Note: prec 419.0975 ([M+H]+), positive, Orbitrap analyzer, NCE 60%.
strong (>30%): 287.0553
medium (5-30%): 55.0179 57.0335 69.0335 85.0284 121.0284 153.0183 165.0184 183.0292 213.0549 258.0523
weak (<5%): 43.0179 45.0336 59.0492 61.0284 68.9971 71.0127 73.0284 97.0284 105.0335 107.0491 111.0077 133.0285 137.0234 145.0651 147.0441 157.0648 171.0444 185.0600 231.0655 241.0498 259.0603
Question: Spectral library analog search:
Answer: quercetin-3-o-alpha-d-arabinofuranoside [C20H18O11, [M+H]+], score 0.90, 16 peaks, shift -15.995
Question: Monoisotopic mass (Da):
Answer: 418.0900
Question: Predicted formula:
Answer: C20H18O10
Question: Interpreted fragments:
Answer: 287.0553 C15H11O6+; 165.0184 C8H5O4+; 153.0183 C7H5O4+; 57.0335 C3H5O+; 55.0179 C3H3O+
Question: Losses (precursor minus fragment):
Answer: C5H8O4 (an anhydropentose) to 287.0553
Question: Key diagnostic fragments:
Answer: 153.0183 = flavonoid A-ring RDA ion (1,3A+)
Question: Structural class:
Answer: Flavonoids / Flavonoid glycosides
Question: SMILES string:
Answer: O=c1c(OC2OC(CO)C(O)C2O)c(-c2ccc(O)cc2)oc2cc(O)cc(O)c12
Question: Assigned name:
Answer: Juglanin
Question: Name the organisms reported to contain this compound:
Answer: Rosa gallica, Polygonum aviculare and others
